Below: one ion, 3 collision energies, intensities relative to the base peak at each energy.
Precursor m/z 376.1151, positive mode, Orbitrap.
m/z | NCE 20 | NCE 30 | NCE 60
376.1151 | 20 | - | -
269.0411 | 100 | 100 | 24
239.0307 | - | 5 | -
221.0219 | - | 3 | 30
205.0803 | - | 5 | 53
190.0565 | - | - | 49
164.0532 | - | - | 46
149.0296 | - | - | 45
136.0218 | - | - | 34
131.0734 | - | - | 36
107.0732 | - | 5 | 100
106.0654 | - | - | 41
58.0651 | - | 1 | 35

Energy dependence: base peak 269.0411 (C11H13N2O2S2+) at low CE -> 107.0732 (C7H9N+) at high CE.
Adduct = [M+H]+
Fragments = 269.0411 C11H13N2O2S2+, 205.0803 C11H13N2S+, 190.0565 C10H10N2S+, 107.0732 C7H9N+, 106.0654 C7H8N+
Formula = C18H21N3O2S2
Smiles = Cc1c(-c2c(C)sc(C)c2S(=O)(=O)Nc2cccc(C)c2)n[nH]c1C
Name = 4-(3,4-DIMETHYL-1H-PYRAZOL-5-YL)-2,5-DIMETHYL-N-(3-METHYLPHENYL)THIOPHENE-3-SULFONAMIDE
